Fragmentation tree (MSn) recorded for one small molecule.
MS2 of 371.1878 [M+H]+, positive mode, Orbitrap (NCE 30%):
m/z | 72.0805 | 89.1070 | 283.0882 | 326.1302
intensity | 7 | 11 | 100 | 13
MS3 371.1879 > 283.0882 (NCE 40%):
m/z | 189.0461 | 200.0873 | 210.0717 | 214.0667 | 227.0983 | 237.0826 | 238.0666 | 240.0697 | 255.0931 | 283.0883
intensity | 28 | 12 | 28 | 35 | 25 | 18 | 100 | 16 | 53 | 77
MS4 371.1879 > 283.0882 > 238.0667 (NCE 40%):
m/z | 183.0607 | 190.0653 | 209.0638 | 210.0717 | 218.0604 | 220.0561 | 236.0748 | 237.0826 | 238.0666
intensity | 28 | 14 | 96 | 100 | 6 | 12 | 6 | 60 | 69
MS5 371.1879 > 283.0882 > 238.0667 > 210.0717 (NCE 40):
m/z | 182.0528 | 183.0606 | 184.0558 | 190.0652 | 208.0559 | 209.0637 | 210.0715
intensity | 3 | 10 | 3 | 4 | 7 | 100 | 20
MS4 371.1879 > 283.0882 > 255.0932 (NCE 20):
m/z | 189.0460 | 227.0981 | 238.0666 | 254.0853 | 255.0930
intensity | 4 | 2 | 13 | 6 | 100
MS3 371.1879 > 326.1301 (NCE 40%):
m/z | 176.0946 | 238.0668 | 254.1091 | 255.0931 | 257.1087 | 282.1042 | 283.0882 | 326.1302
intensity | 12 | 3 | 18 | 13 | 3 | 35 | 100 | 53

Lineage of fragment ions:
C20H24FN4O2+ -(C4H12N2)-> C16H12FN2O2+ -(CH3NO)-> C15H9FNO+ -(CO)-> C14H9FN+
C20H24FN4O2+ -(C4H12N2)-> C16H12FN2O2+ -(CO)-> C15H12FN2O+
C20H24FN4O2+ -(C2H7N)-> C18H17FN3O2+
Question: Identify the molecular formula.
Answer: C20H23FN4O2
Question: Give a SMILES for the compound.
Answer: CCNCCNC(=O)c1c(C)[nH]c(C=C2C(=O)Nc3ccc(F)cc32)c1C
Question: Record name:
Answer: N-Desethyl Sunitinib
